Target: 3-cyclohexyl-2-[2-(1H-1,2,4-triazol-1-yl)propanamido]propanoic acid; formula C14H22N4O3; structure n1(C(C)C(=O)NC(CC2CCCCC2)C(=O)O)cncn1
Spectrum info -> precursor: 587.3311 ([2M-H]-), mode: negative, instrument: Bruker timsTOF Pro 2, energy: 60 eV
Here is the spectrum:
|Ion m/z|intensity|annotation|
|---:|---:|---:|
|293.1622|100|C14H21N4O3-|
|170.1188|64|C9H16NO2-|
|249.1721|29|C13H21N4O-|
|68.0256|24|C2H2N3-|
|195.1498|23||
|180.1503|16||
|222.1614|15||
|96.0564|4|C4H6N3-|
|139.0619|3|C5H7N4O-|
|94.0420|3|C4H4N3-|
|205.1337|3||
|224.1292|2|C12H18NO3-|
|154.1241|2|C9H16NO-|
